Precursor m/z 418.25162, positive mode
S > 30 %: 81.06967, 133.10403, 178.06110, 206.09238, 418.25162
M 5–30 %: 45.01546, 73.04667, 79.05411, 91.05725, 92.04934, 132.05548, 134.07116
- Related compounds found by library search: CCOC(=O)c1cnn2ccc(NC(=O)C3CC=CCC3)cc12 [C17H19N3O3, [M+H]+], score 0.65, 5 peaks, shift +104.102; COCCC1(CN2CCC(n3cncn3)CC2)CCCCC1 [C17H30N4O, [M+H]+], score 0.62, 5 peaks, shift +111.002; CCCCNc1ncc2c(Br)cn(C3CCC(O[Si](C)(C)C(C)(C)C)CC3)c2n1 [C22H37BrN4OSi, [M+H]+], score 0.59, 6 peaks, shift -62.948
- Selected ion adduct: [M+H]+
- Provide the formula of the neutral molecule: C22H35N3O3Si
- Present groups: ester, benzene ring, imidazole
- Which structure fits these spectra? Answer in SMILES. CCOC(=O)c1ccc2c(c1)nc(N)n2C1CCC(O[Si](C)(C)C(C)(C)C)CC1
- Which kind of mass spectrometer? Orbitrap ID-X, MSn scans merged into one pseudo-MS2
- Collision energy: stepped or merged NCE 20/30/40/60
